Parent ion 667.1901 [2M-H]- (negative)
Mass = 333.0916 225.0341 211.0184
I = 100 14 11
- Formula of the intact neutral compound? C16H18N2O4S
- Ion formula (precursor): C32H35N4O8S2-
- Fragment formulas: 333.0916 C16H17N2O4S-, 225.0341 C9H9N2O3S-, 211.0184 C8H7N2O3S-
- Present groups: amide, methoxy, sulfonamide, benzene ring
- Proposed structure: COc1cccc(CC(=O)NCc2cccc(S(N)(=O)=O)c2)c1
- Instrument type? Bruker timsTOF Pro 2
- Collision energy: 40 eV
- CCS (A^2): 242.2
